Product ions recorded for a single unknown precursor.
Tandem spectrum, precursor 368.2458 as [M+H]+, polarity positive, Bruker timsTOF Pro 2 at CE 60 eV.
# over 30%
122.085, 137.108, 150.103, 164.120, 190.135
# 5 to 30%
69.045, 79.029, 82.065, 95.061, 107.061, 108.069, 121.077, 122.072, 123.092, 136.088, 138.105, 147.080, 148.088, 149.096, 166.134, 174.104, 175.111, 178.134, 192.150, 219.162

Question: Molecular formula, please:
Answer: C21H29N5O
Question: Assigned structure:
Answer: CCc1ccccc1NC(=O)CN1CCN(c2ccnc(C(C)C)n2)CC1
